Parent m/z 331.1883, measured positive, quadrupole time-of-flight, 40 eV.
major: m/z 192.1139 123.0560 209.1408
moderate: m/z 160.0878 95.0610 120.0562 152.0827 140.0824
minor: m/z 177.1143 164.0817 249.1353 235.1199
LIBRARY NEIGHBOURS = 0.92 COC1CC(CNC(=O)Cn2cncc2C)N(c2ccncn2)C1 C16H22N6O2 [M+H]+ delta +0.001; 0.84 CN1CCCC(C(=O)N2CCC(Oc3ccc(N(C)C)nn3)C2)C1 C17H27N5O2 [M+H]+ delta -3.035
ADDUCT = [M+H]+
NEUTRAL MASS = 330.1804
FORMULA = C16H22N6O2
SMILES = COC1CC(CNC(=O)Cn2ccnc2C)N(c2ccncn2)C1
